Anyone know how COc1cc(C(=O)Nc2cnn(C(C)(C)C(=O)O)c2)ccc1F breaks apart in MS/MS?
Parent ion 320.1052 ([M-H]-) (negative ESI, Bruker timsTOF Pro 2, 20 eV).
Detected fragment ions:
168.0467   4; 192.0460   4; 219.0557   4; 234.0680   18; 249.1043   77; 260.0841   8; 276.1150   100; 320.1051   68
CCS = 180.8
